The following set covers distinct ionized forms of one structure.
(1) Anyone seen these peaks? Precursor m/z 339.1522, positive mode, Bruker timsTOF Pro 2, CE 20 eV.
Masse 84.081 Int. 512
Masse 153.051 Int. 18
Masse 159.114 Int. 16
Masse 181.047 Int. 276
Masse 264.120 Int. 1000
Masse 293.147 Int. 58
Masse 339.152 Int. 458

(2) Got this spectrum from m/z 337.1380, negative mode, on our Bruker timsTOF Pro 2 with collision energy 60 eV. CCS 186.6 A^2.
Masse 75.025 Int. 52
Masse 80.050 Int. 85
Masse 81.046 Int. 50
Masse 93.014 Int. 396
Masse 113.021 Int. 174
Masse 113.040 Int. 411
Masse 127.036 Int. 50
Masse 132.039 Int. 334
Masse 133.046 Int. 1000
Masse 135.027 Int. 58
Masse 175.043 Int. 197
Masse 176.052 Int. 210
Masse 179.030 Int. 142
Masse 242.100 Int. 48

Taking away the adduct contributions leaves 338.1449 from 339.1522 as [M+H]+, 338.1453 from 337.1380 as [M-H]-.
Identify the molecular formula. C17H20F2N2O3. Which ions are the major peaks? from the [M+H]+ precursor, 293.147 C16H19F2N2O+, 264.120 C15H16F2NO+, 181.047 C10H7F2O+, 84.081 C5H10N+. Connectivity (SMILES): C1(C(=O)N2CCC(C)(NCC(=O)O)C2)CC1c1ccc(F)cc1F.
